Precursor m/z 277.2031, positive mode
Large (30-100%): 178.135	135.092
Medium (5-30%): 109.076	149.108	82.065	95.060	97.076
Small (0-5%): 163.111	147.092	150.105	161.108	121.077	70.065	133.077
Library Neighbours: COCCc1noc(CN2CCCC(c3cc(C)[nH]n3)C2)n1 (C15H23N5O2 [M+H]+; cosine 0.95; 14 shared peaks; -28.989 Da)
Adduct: [M+H]+
Formula: C15H24N4O
Precursor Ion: C15H25N4O+
Groups: amide, tertiary amine, piperidine, pyrazole
Smiles: Cc1cc(C2CCCN(CC(=O)NCC3CC3)C2)n[nH]1
Name: N-(cyclopropylmethyl)-2-[3-(5-methyl-1H-pyrazol-3-yl)piperidin-1-yl]acetamide
Instrument: Bruker timsTOF Pro 2
Collision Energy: 40 eV
Ccs: 170.7
